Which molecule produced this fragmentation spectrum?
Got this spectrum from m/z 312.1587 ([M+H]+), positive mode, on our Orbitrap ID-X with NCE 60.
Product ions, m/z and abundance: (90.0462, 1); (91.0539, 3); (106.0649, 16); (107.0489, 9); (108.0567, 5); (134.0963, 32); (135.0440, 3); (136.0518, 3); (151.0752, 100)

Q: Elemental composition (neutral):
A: C19H21NO3
Q: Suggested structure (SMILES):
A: c1cc(CC(=O)Nc2ccc3c(c2)CCC3)cc(OC)c1OC
Q: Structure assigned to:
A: N-(2,3-dihydro-1H-inden-5-yl)-2-(3,4-dimethoxyphenyl)acetamide
